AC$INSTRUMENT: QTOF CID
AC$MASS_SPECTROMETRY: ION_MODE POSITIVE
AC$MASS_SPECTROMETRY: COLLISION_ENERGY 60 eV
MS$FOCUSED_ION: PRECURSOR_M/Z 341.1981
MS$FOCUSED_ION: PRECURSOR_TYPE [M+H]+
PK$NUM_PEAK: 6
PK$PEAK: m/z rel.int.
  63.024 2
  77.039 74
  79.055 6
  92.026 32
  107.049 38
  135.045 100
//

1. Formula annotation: C19H24N4O2
2. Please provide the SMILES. COc1ccc(C(=O)N2CCCN(c3nc(C)cnc3C)CC2)cc1
